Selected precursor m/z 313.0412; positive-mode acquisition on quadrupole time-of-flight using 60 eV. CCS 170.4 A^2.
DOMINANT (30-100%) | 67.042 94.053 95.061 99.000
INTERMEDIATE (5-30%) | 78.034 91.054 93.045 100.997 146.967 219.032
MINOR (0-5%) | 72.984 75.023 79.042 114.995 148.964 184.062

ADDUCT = [M+H]+
FORMULA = C13H13ClN2O3S
FRAGMENTS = 146.967 C5H4ClOS+; 99.000 C5H4Cl+; 95.061 C5H7N2+; 94.053 C5H6N2+; 93.045 C5H5N2+; 91.054 C7H7+; 78.034 C5H4N+
GROUPS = sulfonamide, benzene ring, pyridine, aryl chloride
SMILES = CCOc1ccc(Cl)cc1S(=O)(=O)Nc1ccncc1
